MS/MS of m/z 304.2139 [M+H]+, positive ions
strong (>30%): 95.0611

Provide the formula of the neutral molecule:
C16H25N5O
For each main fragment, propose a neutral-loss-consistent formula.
95.0611 C5H7N2+
Output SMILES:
CCOCC1CN(Cc2cnn(C)c2)CC1c1cnn(C)c1
Instrument:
Bruker timsTOF Pro 2
Energy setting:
40 eV
Collision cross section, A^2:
175.9
